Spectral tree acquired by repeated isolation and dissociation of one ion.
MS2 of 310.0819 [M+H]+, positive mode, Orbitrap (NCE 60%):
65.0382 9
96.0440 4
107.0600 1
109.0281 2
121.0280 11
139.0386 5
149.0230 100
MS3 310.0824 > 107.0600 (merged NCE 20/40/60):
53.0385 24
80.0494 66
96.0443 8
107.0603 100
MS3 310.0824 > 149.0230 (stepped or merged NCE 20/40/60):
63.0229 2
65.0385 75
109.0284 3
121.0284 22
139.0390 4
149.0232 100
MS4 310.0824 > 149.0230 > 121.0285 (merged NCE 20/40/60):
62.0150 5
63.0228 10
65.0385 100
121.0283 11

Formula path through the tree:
C16H12N3O4+ -(C8H7N3O)-> C8H5O3+ -(CO)-> C7H5O2+
Formula: C16H11N3O4
Smiles: O=C(Nc1cc(-c2ccccn2)no1)c1ccc2c(c1)OCO2
Name: N-[3-(PYRIDIN-2-YL)-1,2-OXAZOL-5-YL]-2H-1,3-BENZODIOXOLE-5-CARBOXAMIDE
